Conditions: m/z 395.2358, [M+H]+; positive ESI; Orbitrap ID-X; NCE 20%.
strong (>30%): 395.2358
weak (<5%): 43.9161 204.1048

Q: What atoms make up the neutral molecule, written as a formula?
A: C21H34N2O3S
Q: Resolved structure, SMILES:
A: C1CC2(CCN1C(=O)NCC13CC4CC(CC(C4)C1)C3)CCS(=O)(=O)CC2
